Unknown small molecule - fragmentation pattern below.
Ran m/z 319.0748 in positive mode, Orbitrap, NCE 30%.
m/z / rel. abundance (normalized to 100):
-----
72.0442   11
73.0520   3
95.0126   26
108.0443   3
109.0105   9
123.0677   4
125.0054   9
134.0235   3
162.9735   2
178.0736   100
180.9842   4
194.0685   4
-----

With [M+H]+ as the ion type, we get M = 319.0748 - 1.0073 = 318.0675.
With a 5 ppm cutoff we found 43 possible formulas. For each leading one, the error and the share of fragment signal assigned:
C15H14N2O4S +0.3 ppm, 97%
C10H15ClN6O2S +3.0 ppm, 97%
C12H15FN2O5S -3.3 ppm, 98%
Equal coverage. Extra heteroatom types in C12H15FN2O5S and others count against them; C15H14N2O4S stands (+0.3 ppm, RDBE 10).
Annotated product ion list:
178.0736 C9H10N2O2+, loss of C6H5O2S
134.0235 C7H4NO2+, loss of C8H11NO2S
125.0054 C6H5OS+, loss of C9H10N2O3
108.0443 C6H6NO+, loss of C9H9NO3S
The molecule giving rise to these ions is CN(C)c1oc(-c2ccco2)nc1S(=O)(=O)c1ccccc1 (C15H14N2O4S).
